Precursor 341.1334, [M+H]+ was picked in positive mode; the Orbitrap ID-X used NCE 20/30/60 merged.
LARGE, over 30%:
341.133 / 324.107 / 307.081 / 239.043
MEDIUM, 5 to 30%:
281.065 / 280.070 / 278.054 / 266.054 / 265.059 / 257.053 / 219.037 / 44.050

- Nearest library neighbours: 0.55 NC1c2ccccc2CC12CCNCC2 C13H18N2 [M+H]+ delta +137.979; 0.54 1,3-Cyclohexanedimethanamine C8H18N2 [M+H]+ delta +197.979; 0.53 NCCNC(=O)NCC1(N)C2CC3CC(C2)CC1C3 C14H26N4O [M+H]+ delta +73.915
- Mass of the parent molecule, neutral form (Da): 340.1259
- Which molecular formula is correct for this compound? C14H15F3N6O
- Formula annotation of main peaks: 324.107 C14H13F3N5O+, 307.081 C14H10F3N4O+, 281.065 C12H8F3N4O+
- Structure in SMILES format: NCCNc1ncc(C(N)=O)c(Nc2cccc(C(F)(F)F)c2)n1
- Compound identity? Syk Inhibitor II
